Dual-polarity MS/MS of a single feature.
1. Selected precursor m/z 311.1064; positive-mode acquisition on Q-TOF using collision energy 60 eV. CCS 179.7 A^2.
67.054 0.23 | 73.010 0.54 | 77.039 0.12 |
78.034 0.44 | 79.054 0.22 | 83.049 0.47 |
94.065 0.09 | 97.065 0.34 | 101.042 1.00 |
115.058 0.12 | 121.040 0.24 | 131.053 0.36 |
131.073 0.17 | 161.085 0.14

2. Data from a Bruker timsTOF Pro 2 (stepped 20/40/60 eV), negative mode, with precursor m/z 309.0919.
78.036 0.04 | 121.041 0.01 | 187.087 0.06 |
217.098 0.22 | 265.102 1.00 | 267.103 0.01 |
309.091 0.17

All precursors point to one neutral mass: 310.0991 from 311.1064 as [M+H]+; 310.0992 from 309.0919 as [M-H]-.
Which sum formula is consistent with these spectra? C14H18N2O4S. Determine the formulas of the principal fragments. from the [M-H]- precursor, 265.102 C13H17N2O2S-, 217.098 C12H13N2O2-, 187.087 C11H11N2O-, 78.036 C5H4N-. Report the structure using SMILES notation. CSC1(CNC(=O)c2ccc(C(=O)O)nc2)CCOCC1. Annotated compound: 5-({[4-(methylsulfanyl)oxan-4-yl]methyl}carbamoyl)pyridine-2-carboxylic acid.
